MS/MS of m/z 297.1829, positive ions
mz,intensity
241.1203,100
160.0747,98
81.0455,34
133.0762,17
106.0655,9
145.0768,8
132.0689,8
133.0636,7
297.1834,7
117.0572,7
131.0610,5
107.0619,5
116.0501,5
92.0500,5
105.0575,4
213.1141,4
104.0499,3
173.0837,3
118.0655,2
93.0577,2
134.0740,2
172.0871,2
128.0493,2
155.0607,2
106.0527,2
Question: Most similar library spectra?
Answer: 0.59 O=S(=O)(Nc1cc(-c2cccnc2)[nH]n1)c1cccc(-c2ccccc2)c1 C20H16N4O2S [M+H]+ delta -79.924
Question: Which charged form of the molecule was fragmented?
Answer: [M+H]+
Question: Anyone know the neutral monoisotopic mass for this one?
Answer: 296.1749
Question: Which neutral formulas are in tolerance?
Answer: C16H20N6 (+2.3 ppm), C10H22F2N6O2 (-5.4 ppm), C13H24N6S (-9.1 ppm), C15H27F3S (-9.9 ppm); 21 CHNOPSFCl formulas within 10 ppm
Question: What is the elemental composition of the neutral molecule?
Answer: C16H20N6
Question: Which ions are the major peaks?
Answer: 241.1203 C12H13N6+, 160.0747 C8H8N4+, 133.0762 C8H9N2+, 106.0655 C7H8N+, 81.0455 C4H5N2+
Question: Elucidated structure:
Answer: CC(C)(C)n1cc(CNc2ccc(-n3ccnn3)cc2)cn1
Question: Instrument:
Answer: Bruker timsTOF Pro 2
Question: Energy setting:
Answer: 40 eV
Question: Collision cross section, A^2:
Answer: 188.1
